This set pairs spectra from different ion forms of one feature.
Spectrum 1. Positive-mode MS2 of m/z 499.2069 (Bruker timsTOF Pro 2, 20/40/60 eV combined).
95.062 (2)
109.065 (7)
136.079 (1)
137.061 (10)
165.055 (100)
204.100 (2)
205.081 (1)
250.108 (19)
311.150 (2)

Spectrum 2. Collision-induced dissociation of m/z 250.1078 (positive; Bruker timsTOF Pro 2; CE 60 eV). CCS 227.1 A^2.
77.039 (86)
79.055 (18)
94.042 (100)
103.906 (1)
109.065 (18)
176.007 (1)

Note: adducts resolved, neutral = 249.0998 from 499.2069 as [2M+H]+; 249.1005 from 250.1078 as [M+H]+.
FORMULA: C13H15NO4
FRAGMENTS: from the [2M+H]+ precursor, 250.108 C13H16NO4+; 165.055 C9H9O3+; 137.061 C8H9O2+; 109.065 C7H9O+
SMILES: COc1ccc(C(NC(=O)C2CC2)C(=O)O)cc1
